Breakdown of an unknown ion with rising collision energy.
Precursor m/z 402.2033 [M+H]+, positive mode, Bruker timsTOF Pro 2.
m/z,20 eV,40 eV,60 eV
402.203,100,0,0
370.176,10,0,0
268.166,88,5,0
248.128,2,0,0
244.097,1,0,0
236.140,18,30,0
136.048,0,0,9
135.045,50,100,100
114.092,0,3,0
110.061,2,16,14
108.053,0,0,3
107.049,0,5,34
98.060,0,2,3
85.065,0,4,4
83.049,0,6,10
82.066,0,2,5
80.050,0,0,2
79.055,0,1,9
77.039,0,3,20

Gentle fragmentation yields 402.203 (C21H28N3O5+) as the main ion, while stronger fragmentation makes 135.045 (C8H7O2+) the main ion.
1. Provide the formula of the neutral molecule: C21H27N3O5
2. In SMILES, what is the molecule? COC1(c2nc(C3CCOCC3)no2)CCN(C(=O)c2cc(C)ccc2O)CC1
